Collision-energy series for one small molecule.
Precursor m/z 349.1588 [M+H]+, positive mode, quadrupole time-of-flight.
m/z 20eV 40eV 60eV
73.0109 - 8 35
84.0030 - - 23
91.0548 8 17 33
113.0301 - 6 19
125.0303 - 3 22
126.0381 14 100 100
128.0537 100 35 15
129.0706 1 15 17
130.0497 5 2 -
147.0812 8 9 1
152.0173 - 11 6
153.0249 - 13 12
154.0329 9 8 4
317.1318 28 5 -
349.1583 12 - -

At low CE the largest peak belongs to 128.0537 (C6H10NS+); by high CE, 126.0381 (C6H8NS+) is largest.
Main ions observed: 317.1318 C17H21N2O2S+; 153.0249 C7H7NOS+; 152.0173 C7H6NOS+; 129.0706 C10H9+; 128.0537 C6H10NS+; 126.0381 C6H8NS+; 125.0303 C6H7NS+; 113.0301 C5H7NS+
Neutral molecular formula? C18H24N2O3S
Report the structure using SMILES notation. COC(C)c1nc(C)c(C(=O)NC(C)C(O)Cc2ccccc2)s1
